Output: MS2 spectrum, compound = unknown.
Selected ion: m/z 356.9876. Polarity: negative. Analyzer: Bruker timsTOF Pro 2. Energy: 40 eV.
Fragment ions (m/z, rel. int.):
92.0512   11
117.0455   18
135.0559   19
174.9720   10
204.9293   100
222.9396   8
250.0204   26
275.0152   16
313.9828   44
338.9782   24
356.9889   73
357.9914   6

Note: [M-H]- assumed; M = 356.9876 + 1.0073 = 357.9949 Da.
Mass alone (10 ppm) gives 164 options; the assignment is C14H12Cl2N2O3S, error +0.9 ppm, RDBE 9.
Product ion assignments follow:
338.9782 C14H9Cl2N2O2S-, loss of water (H2O)
313.9828 C13H10Cl2NO2S-, loss of isocyanic acid (CHNO)
222.9396 C7H5Cl2O2S-, loss of C7H6N2O
204.9293 C7H3Cl2OS-, loss of C7H8N2O2
135.0559 C7H7N2O-, loss of C7H4Cl2O2S
117.0455 C7H5N2-, loss of C7H6Cl2O3S
92.0512 C6H6N-, loss of C8H5Cl2NO3S
Compound: Cc1cc(Cl)c(Cl)cc1S(=O)(=O)Nc1ccccc1C(N)=O; Formula: C14H12Cl2N2O3S
